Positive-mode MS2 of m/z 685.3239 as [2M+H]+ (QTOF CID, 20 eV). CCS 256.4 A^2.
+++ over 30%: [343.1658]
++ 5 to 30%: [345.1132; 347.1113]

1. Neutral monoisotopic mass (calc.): 342.1580
2. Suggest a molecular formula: C19H22N2O4
3. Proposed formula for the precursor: C38H45N4O8+
4. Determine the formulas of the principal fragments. 343.1658 C19H23N2O4+
